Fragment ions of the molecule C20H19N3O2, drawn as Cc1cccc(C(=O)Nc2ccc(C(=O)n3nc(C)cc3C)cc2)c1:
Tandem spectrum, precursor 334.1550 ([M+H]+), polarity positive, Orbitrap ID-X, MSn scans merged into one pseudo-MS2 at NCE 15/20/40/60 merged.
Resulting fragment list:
119.0490 999
238.0863 622
91.0541 494
65.0385 324
109.0647 302
121.0282 248
